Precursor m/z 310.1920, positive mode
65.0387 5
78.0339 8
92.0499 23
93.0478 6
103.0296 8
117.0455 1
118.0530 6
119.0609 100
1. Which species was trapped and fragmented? [M+H]+
2. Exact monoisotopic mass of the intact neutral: 309.1841
3. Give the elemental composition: C19H23N3O
4. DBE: 10
5. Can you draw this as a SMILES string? Cn1cc(CN2CCCC(CO)(c3ccccc3)C2)cc1C#N
6. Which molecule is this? 4-{[3-(hydroxymethyl)-3-phenylpiperidin-1-yl]methyl}-1-methyl-1H-pyrrole-2-carbonitrile
7. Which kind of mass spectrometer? Bruker timsTOF Pro 2
8. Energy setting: 60 eV
9. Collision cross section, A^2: 177.2
